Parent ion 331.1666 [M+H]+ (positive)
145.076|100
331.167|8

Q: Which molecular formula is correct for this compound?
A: C19H18N6
Q: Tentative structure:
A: c1ccc(-c2cc(NCc3cn4cc(C)ccc4n3)nc(C)n2)nc1
Q: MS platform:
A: Orbitrap ID-X
Q: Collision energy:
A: NCE 30
